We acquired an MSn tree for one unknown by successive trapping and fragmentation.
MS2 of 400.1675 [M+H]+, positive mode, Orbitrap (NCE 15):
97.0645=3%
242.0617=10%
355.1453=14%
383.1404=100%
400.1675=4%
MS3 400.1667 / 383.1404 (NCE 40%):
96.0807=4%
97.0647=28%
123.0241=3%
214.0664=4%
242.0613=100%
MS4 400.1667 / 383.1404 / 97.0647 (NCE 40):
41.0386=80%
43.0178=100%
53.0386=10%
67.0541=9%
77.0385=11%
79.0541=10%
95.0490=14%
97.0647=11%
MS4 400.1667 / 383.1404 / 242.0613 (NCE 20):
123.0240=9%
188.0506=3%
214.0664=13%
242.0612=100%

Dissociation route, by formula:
C21H23FN3O4+, minus H3N gives C21H20FN2O4+, minus C15H11FN2O3 gives C6H9O+
C21H23FN3O4+, minus H3N gives C21H20FN2O4+, minus C7H11NO2 gives C14H9FNO2+
1. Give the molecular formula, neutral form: C21H22FN3O4
2. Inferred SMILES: NC(=O)C1(CNC(=O)c2cccc(NC(=O)c3ccc(F)cc3)c2)CCOCC1
